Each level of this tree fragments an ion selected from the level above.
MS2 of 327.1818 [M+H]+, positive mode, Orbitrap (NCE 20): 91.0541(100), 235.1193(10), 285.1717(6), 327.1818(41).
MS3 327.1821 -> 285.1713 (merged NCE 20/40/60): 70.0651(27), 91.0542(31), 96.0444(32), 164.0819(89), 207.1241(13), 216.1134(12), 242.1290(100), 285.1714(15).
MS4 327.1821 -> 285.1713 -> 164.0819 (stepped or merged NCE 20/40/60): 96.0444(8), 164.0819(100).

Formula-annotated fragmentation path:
C18H23N4O2+ -(C2H2O)-> C16H21N4O+ -(C8H11N)-> C8H10N3O+
1. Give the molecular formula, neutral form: C18H22N4O2
2. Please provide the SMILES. CC(=O)N1CCN(c2nc(C)cc(OCc3ccccc3)n2)CC1
